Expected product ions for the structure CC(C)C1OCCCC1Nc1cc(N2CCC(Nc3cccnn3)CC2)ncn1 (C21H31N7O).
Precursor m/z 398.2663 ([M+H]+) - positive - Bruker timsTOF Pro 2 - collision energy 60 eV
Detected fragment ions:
123.0666 <1.00> C5H7N4+
177.1138 <0.40> C9H13N4+
149.0822 <0.18> C7H9N4+
249.1712 <0.13> C13H21N4O+
127.1116 <0.10> C8H15O+
71.0495 <0.10> C4H7O+
150.1026 <0.06> C8H12N3+
175.0983 <0.05> C9H11N4+
133.0760 <0.05> C8H9N2+
303.2178 <0.05> C17H27N4O+
85.0650 <0.03> C5H9O+
96.0557 <0.03> C4H6N3+
162.1028 <0.03> C9H12N3+
134.0710 <0.03> C7H8N3+
